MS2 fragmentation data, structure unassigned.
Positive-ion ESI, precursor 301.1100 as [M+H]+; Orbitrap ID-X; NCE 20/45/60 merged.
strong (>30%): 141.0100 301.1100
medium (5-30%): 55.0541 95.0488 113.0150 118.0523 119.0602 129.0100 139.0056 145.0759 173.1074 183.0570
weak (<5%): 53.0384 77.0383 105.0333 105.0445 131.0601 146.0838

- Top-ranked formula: C17H17ClN2O
- Which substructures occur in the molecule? benzene ring, imidazole, aryl chloride
- Putative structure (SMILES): Clc1ccc(OCCCCn2cnc3ccccc32)cc1
